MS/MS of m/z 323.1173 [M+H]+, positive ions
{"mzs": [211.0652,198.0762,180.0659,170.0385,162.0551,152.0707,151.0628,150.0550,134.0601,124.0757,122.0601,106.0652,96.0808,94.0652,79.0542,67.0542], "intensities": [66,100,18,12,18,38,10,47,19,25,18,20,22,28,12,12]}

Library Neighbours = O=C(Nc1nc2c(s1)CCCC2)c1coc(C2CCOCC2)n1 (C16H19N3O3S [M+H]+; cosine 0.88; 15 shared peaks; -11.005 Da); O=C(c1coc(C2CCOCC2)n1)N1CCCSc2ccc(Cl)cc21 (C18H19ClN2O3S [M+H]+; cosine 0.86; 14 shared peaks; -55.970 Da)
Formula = C14H18N4O3S
Smiles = CCCc1nnc(NC(=O)c2coc(C3CCOCC3)n2)s1
Instrument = Orbitrap ID-X
Collision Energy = NCE 45
